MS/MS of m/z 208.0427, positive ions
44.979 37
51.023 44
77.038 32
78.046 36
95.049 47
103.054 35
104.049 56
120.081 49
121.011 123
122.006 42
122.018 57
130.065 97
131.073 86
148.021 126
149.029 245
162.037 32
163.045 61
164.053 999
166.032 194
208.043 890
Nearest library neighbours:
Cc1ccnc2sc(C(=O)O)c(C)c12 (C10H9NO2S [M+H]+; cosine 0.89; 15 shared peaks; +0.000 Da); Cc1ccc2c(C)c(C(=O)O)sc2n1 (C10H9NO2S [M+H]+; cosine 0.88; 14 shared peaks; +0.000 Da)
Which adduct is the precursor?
[M+H]+
What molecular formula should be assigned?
C10H9NO2S
Give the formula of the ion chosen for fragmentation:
C10H10NO2S+
Contained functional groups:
carboxylic acid, pyridine, thiophene
Inferred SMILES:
Cc1cc(C)c2cc(C(=O)O)sc2n1
Which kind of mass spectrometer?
Orbitrap ID-X, MSn scans merged into one pseudo-MS2
Collision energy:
stepped or merged NCE 20/40/45/60
